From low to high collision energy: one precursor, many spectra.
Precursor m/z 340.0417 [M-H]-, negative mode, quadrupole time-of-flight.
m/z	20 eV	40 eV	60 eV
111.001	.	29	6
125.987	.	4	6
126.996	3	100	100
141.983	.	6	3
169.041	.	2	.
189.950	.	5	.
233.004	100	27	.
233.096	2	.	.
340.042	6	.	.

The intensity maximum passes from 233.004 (C9H10ClO3S-) at low energy to 126.996 (C6H4ClO-) at high energy.
formula: C15H16ClNO4S
smiles: CCCOc1cc(S(=O)(=O)Nc2ccccc2O)ccc1Cl
